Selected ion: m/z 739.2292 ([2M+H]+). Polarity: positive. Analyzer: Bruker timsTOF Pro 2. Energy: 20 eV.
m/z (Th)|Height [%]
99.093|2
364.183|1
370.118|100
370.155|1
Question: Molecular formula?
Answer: C14H19N5O5S
Question: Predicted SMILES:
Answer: CC(C)NC(=O)CNS(=O)(=O)c1cnc2c(c1)c(=O)n(C)c(=O)n2C
Question: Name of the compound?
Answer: 2-{1,3-dimethyl-2,4-dioxo-1H,2H,3H,4H-pyrido[2,3-d]pyrimidine-6-sulfonamido}-N-(propan-2-yl)acetamide
